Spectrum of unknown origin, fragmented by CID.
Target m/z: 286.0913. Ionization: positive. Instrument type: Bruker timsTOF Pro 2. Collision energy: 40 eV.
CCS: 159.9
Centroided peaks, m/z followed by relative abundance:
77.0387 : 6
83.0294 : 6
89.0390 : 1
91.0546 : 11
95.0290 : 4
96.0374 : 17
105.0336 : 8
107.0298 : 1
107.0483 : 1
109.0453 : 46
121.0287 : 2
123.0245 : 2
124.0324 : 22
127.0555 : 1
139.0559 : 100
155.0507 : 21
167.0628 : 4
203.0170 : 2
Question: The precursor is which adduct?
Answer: [M+H]+
Question: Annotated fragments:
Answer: 139.0559 C8H8FO+, 124.0324 C7H5FO+, 109.0453 C7H6F+, 96.0374 C6H5F+, 91.0546 C7H7+
Question: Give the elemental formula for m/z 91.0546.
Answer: C7H7+
Question: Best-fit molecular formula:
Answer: C13H16FNO3S
Question: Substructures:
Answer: methoxy, sulfonamide, benzene ring, aryl fluoride
Question: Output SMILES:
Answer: COc1ccc(S(=O)(=O)NC2CC=CC2)c(C)c1F
